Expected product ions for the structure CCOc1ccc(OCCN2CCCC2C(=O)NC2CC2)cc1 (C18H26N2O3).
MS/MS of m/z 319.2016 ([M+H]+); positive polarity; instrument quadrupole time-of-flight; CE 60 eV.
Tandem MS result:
<p m="68.051" h="0.06"/> [C4H6N+];<p m="69.059" h="0.04"/> [C4H7N+]
<p m="70.067" h="0.02"/> [C4H8N+];<p m="77.040" h="0.03"/> [C6H5+]
<p m="79.055" h="0.03"/> [C6H7+];<p m="81.035" h="0.03"/> [C5H5O+]
<p m="81.071" h="0.04"/> [C6H9+];<p m="82.066" h="0.25"/> [C5H8N+]
<p m="91.055" h="0.08"/> [C7H7+];<p m="94.042" h="0.03"/> [C6H6O+]
<p m="96.082" h="1.00"/> [C6H10N+];<p m="97.089" h="0.31"/> [C6H11N+]
<p m="109.029" h="0.10"/> [C6H5O2+];<p m="109.065" h="0.05"/> [C7H9O+]
<p m="119.050" h="0.03"/> [C8H7O+];<p m="137.060" h="0.10"/> [C8H9O2+]
Collision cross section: 182.3
